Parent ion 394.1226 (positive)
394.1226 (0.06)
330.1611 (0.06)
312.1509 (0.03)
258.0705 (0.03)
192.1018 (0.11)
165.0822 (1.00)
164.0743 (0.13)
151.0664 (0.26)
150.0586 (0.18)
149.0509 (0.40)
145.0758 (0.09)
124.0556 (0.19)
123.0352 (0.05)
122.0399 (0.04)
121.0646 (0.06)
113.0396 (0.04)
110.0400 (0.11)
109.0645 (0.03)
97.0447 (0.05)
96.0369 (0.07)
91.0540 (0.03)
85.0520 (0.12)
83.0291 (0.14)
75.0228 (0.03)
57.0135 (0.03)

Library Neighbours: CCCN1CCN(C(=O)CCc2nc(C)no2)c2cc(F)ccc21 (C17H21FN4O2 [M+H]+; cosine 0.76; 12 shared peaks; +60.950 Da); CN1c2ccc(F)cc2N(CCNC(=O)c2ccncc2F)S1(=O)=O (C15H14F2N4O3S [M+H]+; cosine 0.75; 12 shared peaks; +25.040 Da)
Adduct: [M+H]+
Formula: C18H20FN3O4S
Fragments: 192.1018 C11H14NO2+; 165.0822 C9H10FN2+; 151.0664 C8H8FN2+; 149.0509 C8H6FN2+; 145.0758 C9H9N2+; 124.0556 C7H7FN+; 110.0400 C6H5FN+; 85.0520 C4H7NO+
Smiles: c1ccc(OCC(=O)NCCN2c3cc(F)ccc3N(C)S2(=O)=O)cc1C
Instrument: Orbitrap ID-X, MSn scans merged into one pseudo-MS2
Collision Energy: merged NCE 20/30/40/60
